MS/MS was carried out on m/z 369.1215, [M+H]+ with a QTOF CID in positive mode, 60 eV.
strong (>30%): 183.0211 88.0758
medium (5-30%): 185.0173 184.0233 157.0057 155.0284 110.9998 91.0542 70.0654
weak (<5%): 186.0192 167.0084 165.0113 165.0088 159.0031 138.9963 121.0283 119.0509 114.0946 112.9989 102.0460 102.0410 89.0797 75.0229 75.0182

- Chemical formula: C17H21ClN2O5
- Molecular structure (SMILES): CC(NC(=O)Cc1cc(Cl)c2c(c1)OCCO2)C(=O)N1CCOCC1
